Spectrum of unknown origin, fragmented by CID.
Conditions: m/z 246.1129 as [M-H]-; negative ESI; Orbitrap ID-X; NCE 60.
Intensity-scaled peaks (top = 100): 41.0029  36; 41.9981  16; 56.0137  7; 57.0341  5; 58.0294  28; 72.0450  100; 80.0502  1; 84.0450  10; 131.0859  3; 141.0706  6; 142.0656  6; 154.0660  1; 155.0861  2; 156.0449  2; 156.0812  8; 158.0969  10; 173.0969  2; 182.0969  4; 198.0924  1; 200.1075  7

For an [M-H]- ion, the uncharged species has mass 246.1129 + 1.0073 = 247.1202 Da.
Note: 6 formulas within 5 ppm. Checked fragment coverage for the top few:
C8H18N5O2P +1.5 ppm, 95%
C14H17NO3 -2.7 ppm, 100%
C7H14FN7O2 +3.5 ppm, 95%
m/z 182.0969 fits C13H12N- from C14H17NO3 but has no sub-formula in C8H18N5O2P.
Given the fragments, C14H17NO3 is the most plausible formula (-2.7 ppm; RDBE 7).
Product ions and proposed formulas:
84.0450 C4H6NO-, loss of C10H10O2
72.0450 C3H6NO-, loss of C11H10O2
58.0294 C2H4NO-, loss of C12H12O2
41.9981 CNO-, loss of C13H16O2; cyanate
41.0029 C2HO-, loss of C12H15NO2
Annotation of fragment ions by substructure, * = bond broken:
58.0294 *N(*)C(C)=O
Compound: CC(=O)N1CCC(C(=O)O)(c2ccccc2)CC1; Formula: C14H17NO3
